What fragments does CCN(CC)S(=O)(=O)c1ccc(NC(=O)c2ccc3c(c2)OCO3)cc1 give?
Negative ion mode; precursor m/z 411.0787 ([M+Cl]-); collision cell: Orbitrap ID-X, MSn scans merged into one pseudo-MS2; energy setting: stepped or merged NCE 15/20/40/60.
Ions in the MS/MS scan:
92.0268 6 / 92.0506 5 / 93.0345 8 / 122.0245 19 / 211.0638 6 / 239.0587 100 / 255.0536 11 / 375.1017 48
